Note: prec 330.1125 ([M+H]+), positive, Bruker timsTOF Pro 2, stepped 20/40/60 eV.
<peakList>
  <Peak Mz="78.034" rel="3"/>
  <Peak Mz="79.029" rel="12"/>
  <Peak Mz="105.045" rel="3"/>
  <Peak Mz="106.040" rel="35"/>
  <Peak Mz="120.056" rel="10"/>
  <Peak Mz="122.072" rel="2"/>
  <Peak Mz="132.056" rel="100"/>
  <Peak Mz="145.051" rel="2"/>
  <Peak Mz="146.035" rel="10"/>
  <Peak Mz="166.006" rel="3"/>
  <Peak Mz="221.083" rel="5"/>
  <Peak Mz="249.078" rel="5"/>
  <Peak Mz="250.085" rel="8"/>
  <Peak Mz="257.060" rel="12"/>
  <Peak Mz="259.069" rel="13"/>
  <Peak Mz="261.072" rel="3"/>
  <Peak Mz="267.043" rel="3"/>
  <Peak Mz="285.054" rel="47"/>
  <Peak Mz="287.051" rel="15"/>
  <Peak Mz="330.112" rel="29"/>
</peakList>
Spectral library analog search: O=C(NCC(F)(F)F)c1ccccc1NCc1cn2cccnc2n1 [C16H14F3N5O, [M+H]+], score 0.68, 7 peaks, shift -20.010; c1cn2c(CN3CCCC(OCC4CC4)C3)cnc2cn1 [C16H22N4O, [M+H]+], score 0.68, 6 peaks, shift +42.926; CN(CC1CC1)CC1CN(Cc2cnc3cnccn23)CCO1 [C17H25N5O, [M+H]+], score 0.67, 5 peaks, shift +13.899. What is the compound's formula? C16H16ClN5O. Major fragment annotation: 285.054 C14H10ClN4O+; 257.060 C13H10ClN4+; 249.078 C14H9N4O+; 221.083 C13H9N4+; 166.006 C8H5ClNO+; 132.056 C7H6N3+; 120.056 C6H6N3+. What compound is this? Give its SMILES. c1ccnc2nc(CNc3ccc(Cl)cc3C(=O)NCC)cn12.
